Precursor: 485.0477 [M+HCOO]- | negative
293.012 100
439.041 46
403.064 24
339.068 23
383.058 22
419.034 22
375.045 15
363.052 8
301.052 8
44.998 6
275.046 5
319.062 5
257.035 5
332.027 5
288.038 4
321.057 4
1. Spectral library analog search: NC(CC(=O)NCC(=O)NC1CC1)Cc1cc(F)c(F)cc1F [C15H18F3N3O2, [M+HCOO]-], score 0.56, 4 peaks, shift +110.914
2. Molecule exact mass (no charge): 440.0499
3. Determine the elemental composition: C18H12ClF3N4O4
4. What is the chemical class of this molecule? Quinolines and derivatives / Quinoline carboxylic acids
5. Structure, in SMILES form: Nc1nc(-n2cc(C(=O)O)c(=O)c3cc(F)c(N4CC(O)C4)c(Cl)c32)c(F)cc1F
6. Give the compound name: Delafloxacin
7. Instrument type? Orbitrap ID-X
8. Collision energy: 15% (normalized)
